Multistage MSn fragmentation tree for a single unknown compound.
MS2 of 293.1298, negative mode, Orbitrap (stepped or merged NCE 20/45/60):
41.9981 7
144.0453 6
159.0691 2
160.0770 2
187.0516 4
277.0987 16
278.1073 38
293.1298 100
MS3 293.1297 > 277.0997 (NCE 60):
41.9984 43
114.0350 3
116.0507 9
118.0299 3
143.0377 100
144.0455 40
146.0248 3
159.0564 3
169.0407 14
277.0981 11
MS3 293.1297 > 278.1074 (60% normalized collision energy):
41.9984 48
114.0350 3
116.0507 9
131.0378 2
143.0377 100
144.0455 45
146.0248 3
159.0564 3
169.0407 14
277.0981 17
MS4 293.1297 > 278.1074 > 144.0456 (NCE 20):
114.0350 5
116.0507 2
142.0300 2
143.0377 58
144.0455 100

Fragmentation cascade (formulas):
C18H17N2O2- -(CH4)-> C17H13N2O2-
C18H17N2O2- -(CH3)-> C17H14N2O2- -(C8H8NO)-> C9H6NO-
1. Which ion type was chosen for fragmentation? [M-H]-
2. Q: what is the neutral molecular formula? C18H18N2O2
3. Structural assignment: CC1(C)C(=O)Nc2cc(C(=O)NCc3ccccc3)ccc21
